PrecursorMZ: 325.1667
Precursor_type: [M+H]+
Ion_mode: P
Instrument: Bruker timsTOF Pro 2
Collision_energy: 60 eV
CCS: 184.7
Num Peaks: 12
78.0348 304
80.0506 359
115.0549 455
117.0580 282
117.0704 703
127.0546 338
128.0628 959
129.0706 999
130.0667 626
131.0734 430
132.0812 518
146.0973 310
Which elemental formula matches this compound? C18H20N4O2
In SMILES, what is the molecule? CNC(=O)c1ccc(C(=O)NCC2NCCc3ccccc32)cn1
